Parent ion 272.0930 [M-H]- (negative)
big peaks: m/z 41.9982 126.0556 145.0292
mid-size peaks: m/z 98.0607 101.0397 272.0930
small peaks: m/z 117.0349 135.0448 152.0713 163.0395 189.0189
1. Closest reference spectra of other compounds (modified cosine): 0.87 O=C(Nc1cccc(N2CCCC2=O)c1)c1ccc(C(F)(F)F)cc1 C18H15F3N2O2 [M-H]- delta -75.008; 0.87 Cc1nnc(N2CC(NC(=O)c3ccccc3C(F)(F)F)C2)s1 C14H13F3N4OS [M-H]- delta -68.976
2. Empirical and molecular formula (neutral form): C15H15NO4
3. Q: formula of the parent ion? C15H14NO4-
4. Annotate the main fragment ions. 145.0292 C9H5O2-, 126.0556 C6H8NO2-, 41.9982 CNO-
5. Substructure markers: 41.9982 = cyanate
6. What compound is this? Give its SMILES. O=C(NCC1(O)CCC1)c1cc(=O)c2ccccc2o1
7. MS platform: Orbitrap ID-X
8. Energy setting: merged NCE 20/30/60
